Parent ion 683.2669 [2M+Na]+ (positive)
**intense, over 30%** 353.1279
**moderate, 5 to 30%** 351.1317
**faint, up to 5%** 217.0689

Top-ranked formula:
C18H19FN2O3
Precursor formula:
C36H38F2N4NaO6+
Which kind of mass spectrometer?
Bruker timsTOF Pro 2
CE:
stepped 20/40/60 eV
Collision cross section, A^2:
248.3
